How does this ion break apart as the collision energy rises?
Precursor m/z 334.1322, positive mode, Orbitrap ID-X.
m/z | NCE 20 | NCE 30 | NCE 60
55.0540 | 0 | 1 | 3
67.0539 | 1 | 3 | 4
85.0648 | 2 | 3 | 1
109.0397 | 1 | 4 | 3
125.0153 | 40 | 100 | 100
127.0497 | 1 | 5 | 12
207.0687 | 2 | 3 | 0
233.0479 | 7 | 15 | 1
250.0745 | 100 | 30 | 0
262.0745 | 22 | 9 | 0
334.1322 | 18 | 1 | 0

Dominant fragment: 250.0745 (C12H13ClN3O+) at low energy, 125.0153 (C7H6Cl+) at high energy.
{"adduct": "[M+H]+", "fragments": "262.0745 C13H13ClN3O+, 250.0745 C12H13ClN3O+, 233.0479 C12H10ClN2O+, 125.0153 C7H6Cl+", "formula": "C17H20ClN3O2", "smiles": "Cc1cc(C(=O)NCc2ccccc2Cl)n(C2CCOCC2)n1"}
